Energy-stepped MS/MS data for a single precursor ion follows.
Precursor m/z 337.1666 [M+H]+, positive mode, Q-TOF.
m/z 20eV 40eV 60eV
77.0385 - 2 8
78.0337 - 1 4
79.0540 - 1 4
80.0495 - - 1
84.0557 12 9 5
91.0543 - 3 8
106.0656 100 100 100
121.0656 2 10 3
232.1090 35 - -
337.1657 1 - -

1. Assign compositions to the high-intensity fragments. 232.1090 C12H14N3O2+; 121.0656 C8H9O+; 106.0656 C7H8N+; 84.0557 C3H6N3+
2. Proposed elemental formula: C19H20N4O2
3. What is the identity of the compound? 2-(2-methoxyphenyl)-N-{1-[2-(pyridin-4-yl)ethyl]-1H-pyrazol-3-yl}acetamide
4. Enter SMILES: COc1ccccc1CC(=O)Nc1ccn(CCc2ccncc2)n1
